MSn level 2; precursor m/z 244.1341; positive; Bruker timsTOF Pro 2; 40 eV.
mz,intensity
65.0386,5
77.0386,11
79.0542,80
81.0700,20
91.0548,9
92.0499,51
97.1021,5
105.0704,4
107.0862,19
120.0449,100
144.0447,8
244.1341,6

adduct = [M+H-NH3]+
neutral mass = 260.1525
fragments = 120.0449 C7H6NO+, 107.0862 C8H11+, 92.0499 C6H6N+, 81.0700 C6H9+, 79.0542 C6H7+
diagnostic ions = 77.0386 = phenyl
formula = C15H20N2O2
smiles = NC(=O)c1ccccc1NC(=O)CCC1CCCC1
